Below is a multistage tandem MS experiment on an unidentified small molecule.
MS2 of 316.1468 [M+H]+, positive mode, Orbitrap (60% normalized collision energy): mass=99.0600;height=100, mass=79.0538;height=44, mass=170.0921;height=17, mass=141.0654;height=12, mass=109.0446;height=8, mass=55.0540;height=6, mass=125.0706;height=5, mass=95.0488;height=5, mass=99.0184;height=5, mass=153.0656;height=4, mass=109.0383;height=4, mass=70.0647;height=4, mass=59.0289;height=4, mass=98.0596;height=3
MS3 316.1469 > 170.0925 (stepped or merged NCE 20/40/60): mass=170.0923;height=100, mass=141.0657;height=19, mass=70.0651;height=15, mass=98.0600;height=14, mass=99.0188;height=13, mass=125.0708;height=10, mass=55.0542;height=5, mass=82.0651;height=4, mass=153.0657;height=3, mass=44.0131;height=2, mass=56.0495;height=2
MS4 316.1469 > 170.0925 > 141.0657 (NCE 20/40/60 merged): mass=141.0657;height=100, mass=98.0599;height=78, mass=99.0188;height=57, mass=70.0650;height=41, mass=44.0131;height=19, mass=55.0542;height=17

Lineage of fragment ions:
C14H20F2N3O3+ -(C7H8F2O)-> C7H12N3O2+ -(CH3N)-> C6H9N2O2+
{"formula": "C14H19F2N3O3", "smiles": "O=C1NC(=O)C2(CCCN(C(=O)C3CCC(F)(F)CC3)C2)N1"}
